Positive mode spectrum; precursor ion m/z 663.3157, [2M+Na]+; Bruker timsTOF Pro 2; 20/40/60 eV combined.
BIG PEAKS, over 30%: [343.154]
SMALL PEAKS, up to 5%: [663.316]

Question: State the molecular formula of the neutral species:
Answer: C19H20N4O
Question: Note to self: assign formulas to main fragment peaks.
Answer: 343.154 C19H20N4NaO+
